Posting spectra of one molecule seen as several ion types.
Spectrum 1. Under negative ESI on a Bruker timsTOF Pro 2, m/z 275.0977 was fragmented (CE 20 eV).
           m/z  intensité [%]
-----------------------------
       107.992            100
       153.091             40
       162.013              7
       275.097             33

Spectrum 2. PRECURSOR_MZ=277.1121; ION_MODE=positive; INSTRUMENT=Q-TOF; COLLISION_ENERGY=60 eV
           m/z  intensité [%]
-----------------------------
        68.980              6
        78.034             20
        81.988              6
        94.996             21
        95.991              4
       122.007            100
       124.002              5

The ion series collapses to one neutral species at 276.1050 from 275.0977 as [M-H]-, 276.1048 from 277.1121 as [M+H]+.
FORMULA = C13H16N4OS
FRAGMENTS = from the [M-H]- precursor, 162.013 C7H4N3S-, 153.091 C7H11N3O-, 107.992 C5H2NS-
SMILES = CC(C)(C)Cc1nnc(NCc2cc(C#N)cs2)o1
